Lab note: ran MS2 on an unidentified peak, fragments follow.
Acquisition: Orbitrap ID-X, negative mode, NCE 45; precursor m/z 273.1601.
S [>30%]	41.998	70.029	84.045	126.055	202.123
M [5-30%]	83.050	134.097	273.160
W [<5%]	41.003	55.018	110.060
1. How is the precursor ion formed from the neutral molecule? [M-H]-
2. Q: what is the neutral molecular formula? C16H22N2O2
3. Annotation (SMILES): CCc1cc(NC(=O)C2(C)CCC(=O)NC2)ccc1C
